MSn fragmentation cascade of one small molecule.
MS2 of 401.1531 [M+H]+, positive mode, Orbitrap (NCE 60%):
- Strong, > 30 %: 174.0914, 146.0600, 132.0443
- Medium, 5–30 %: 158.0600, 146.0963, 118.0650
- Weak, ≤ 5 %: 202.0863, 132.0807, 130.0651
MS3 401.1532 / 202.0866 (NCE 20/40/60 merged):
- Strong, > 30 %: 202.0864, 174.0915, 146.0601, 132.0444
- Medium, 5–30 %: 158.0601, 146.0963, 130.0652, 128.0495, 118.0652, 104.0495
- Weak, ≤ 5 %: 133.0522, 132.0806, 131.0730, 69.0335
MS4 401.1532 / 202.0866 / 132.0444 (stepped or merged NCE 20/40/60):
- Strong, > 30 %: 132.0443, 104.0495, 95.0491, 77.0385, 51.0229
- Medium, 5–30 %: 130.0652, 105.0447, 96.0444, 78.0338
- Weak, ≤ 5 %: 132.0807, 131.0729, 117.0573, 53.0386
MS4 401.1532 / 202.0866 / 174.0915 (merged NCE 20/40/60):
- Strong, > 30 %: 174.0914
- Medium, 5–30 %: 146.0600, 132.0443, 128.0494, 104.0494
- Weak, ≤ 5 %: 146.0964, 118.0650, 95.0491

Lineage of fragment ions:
C21H25N2O4S+, minus C9H13NO2S gives C12H12NO2+, minus C4H6O gives C8H6NO+
C21H25N2O4S+, minus C9H13NO2S gives C12H12NO2+, minus CO gives C11H12NO+
Question: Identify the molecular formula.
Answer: C21H24N2O4S
Question: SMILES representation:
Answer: c12ccccc1CC(CCC(=O)NS(=O)(=O)c1cccc(C(C)C)c1)C(=O)N2
